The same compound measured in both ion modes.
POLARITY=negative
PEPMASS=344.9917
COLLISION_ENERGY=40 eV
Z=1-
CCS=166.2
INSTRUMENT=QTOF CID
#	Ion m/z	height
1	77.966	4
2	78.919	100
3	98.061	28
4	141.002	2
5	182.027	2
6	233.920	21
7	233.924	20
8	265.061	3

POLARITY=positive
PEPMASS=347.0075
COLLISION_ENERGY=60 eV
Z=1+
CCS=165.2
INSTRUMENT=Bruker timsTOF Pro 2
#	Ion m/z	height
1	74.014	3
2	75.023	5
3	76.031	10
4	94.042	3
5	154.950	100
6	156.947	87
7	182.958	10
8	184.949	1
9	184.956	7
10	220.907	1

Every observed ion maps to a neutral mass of 345.9990 from 344.9917 as [M-H]-; 346.0002 from 347.0075 as [M+H]+.
Provide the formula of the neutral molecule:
C12H15BrN2O3S
Product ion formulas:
from the [M+H]+ precursor, 154.950 C6H4Br+; 94.042 C6H6O+; 76.031 C6H4+; 75.023 C6H3+; 74.014 C6H2+
Which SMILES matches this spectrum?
C(CNS(=O)(=O)c1ccccc1Br)C(=O)NC1CC1
